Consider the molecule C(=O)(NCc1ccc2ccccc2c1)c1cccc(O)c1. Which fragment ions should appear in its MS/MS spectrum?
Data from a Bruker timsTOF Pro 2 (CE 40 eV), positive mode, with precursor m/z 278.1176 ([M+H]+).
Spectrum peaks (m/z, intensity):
-----
115.055 0.11
121.029 0.06
141.071 1.00
-----
